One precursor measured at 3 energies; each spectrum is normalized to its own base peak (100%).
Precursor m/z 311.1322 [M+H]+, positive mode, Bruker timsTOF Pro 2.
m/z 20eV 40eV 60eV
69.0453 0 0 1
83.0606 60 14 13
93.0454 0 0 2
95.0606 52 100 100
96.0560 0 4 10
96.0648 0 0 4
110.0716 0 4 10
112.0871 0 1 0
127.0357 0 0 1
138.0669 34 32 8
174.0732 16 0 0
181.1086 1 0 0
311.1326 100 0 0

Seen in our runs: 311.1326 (C14H17F2N4O2+) tops the low-energy scan, 95.0606 (C5H7N2+) tops the high-energy scan.
{"formula": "C14H16F2N4O2", "smiles": "Cn1cc(CNC(=O)NCCOc2ccc(F)c(F)c2)cn1"}
